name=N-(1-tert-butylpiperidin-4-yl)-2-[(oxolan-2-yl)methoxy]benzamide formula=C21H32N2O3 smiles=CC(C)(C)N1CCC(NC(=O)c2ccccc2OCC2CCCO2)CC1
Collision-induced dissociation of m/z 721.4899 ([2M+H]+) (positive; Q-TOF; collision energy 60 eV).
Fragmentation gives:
over 30%: 305.186 [C17H25N2O3+] / 361.247 [C21H33N2O3+]
5 to 30%: 83.049 [C5H7O+] / 205.086 [C12H13O3+]
up to 5%: 159.079 [C11H11O+] / 187.075 [C12H11O2+] / 222.116 / 223.112
CCS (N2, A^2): 273.4
